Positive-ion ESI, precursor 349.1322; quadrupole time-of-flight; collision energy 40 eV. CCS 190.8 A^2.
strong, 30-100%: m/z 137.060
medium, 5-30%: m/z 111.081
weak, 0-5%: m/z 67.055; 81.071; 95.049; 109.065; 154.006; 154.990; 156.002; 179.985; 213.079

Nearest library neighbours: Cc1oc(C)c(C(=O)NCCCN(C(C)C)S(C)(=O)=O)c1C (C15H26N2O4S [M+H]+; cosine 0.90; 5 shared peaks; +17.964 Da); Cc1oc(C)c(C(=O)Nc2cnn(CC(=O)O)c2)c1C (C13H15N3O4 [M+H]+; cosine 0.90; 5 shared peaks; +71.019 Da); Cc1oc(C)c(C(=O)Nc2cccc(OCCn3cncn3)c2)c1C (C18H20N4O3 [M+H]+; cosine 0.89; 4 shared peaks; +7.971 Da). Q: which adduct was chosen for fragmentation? [M+H]+. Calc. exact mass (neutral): 348.1241. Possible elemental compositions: C15H24O7S (+1.9 ppm), C18H21ClN2O3 (+2.5 ppm), C12H23ClF2N2O5 (-4.1 ppm), C21H17FN2O2 (-7.1 ppm), C15H23Cl2FN4 (-9.9 ppm); 90 CHNOPSFCl formulas within 10 ppm. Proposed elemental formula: C18H21ClN2O3. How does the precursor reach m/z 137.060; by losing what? C10H13ClN2O. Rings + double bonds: 9. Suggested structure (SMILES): CCCNC(=O)c1ccc(NC(=O)c2c(C)oc(C)c2C)cc1Cl.
